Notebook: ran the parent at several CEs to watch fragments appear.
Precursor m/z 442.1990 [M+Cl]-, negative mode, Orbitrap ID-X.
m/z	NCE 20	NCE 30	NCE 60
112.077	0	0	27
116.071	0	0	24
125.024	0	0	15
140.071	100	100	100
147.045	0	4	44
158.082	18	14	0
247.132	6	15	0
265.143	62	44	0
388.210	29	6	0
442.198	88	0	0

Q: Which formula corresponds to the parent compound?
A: C22H33NO6
Q: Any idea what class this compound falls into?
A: Naphthofurans
Q: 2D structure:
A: CC(=O)NC(C(=O)OC1CCC(C)(C)C2CC=C3C(=O)OCC3(O)C12C)C(C)C
Q: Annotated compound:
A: Berkedrimane B
